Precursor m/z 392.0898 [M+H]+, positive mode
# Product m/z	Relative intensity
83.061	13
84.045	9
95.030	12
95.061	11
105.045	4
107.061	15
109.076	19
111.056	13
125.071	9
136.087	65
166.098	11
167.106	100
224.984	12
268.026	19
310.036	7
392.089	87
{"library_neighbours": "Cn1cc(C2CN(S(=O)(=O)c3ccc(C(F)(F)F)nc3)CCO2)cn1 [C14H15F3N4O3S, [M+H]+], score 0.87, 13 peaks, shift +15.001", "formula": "C15H16F3N3O4S", "fragments": "268.026 C9H9F3NO3S+, 136.087 C7H10N3+, 109.076 C6H9N2+", "groups": "sulfonamide; benzene ring; morpholine; pyrazole; trifluoromethyl", "smiles": "FC(F)(F)Oc1ccccc1S(=O)(=O)N1CCOC(c2cnn(C)c2)C1", "name": "2-(1-methyl-1H-pyrazol-4-yl)-4-[2-(trifluoromethoxy)benzenesulfonyl]morpholine", "instrument": "Bruker timsTOF Pro 2", "collision_energy": "20/40/60 eV combined", "ccs": "181.1"}
